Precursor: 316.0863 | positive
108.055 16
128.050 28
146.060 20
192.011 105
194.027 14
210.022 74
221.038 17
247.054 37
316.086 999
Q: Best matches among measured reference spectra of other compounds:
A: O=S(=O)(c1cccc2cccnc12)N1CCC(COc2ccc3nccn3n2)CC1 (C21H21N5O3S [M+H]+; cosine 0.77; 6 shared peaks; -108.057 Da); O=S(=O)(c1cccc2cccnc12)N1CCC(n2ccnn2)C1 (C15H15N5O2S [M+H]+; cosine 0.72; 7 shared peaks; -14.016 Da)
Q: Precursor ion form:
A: [M+H]+
Q: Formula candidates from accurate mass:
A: C14H13N5O2S (+0.1 ppm), C10H18FNO7S (+0.7 ppm), C11H20ClFNO4P (-3.9 ppm); 27 CHNOPSFCl formulas within 5 ppm
Q: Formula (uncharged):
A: C14H13N5O2S
Q: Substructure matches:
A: sulfonamide, benzene ring, pyridine
Q: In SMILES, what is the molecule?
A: n1(C2CN(S(=O)(=O)c3cccc4cccnc34)C2)nccn1
Q: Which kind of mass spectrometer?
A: Orbitrap ID-X
Q: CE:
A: 20% (normalized)
